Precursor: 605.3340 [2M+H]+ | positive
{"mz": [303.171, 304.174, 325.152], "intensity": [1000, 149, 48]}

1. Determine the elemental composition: C17H22N2O3
2. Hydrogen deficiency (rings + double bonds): 8
3. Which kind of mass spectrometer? Bruker timsTOF Pro 2
4. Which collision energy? 20 eV
5. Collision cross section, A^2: 240.8
